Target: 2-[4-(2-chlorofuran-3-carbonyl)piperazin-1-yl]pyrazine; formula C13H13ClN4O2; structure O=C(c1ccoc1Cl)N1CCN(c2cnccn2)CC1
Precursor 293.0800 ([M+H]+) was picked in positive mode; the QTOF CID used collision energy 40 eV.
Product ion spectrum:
30-100%: 128.9745. 5-30%: 86.9643. 0-5%: 72.9850; 81.0460; 82.0540; 100.9795; 162.0560; 198.0329.
